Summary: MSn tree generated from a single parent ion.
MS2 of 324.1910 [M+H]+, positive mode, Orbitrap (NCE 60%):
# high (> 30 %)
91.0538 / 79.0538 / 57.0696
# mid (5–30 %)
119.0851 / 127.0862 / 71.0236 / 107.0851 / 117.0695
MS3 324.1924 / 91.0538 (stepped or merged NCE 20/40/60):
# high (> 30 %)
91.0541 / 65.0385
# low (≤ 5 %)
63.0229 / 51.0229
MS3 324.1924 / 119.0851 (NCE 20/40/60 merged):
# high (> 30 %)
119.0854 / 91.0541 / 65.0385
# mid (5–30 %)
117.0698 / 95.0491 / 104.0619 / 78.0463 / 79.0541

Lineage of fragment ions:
C16H26N3O4+, minus C9H19N3O4 gives C7H7+
C16H26N3O4+, minus C7H15N3O4 gives C9H11+
FORMULA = C16H25N3O4
SMILES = n1nc(C(=O)NCC2CCC3(CCOCC3)O2)oc1C(C)(C)C
